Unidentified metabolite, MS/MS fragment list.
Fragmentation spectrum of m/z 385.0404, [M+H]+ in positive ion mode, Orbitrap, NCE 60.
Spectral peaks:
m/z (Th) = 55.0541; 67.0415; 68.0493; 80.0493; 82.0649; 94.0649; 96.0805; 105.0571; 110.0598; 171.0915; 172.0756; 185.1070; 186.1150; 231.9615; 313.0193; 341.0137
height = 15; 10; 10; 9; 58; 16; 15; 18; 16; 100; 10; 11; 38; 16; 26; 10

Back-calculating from [M+H]+, 385.0404 - 1.0073 yields a neutral mass of 384.0331 Da.
Allowing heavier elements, C15H17IN2O2 fits at -0.9 ppm (RDBE 8).
Main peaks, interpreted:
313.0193 C12H14IN2+, loss of C3H4O2
186.1150 C12H14N2+, loss of C3H4IO2
171.0915 C11H11N2+, loss of C4H7IO2
105.0571 C7H7N+, loss of C8H11INO2
82.0649 C5H8N+, loss of C10H10INO2
Annotation: O=C1C(N2CCOCC2)=CCCN1c1ccc(I)cc1, C15H17IN2O2
